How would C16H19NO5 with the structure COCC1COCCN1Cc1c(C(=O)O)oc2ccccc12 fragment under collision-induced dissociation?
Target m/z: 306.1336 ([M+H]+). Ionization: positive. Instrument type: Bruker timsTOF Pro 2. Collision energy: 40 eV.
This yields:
  91.0546 = 15 (C7H7+)
  100.0758 = 5 (C5H10NO+)
  103.0546 = 12 (C8H7+)
  119.0497 = 6 (C8H7O+)
  131.0495 = 15 (C9H7O+)
  132.1021 = 3 (C6H14NO2+)
  147.0446 = 32 (C9H7O2+)
  175.0396 = 100 (C10H7O3+)
Ion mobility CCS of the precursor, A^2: 165.2
